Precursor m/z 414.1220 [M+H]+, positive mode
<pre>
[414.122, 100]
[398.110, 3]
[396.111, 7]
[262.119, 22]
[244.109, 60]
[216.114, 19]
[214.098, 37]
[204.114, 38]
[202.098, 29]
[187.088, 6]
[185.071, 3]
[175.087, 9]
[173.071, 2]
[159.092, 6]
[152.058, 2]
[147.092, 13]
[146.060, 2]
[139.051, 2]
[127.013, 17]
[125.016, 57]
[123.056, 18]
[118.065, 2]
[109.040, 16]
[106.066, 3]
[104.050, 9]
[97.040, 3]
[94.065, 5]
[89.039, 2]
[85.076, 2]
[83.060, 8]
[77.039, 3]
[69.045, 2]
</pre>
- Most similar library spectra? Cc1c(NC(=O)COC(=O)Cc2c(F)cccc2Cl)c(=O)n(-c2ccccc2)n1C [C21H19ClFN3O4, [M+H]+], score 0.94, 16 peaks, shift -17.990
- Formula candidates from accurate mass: C21H20ClN3O4 (+1.2 ppm), C12H19ClF3N9S (+5.4 ppm), C16H18ClF2N7O2 (-7.6 ppm); 193 CHNOPSFCl formulas within 10 ppm
- Formula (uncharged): C21H20ClN3O4
- Note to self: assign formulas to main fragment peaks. 262.119 C13H16N3O3+; 244.109 C13H14N3O2+; 216.114 C12H14N3O+; 214.098 C12H12N3O+; 204.114 C11H14N3O+; 202.098 C11H12N3O+; 125.016 C7H6Cl+; 109.040 C5H5N2O+
- Which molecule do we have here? [(1,5-dimethyl-3-oxo-2-phenyl-2,3-dihydro-1H-pyrazol-4-yl)carbamoyl]methyl 2-(4-chlorophenyl)acetate
- Best-matching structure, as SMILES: Cc1c(NC(=O)COC(=O)Cc2ccc(Cl)cc2)c(=O)n(-c2ccccc2)n1C
- Instrument: Bruker timsTOF Pro 2
- Energy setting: stepped 20/40/60 eV
- CCS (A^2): 190.1
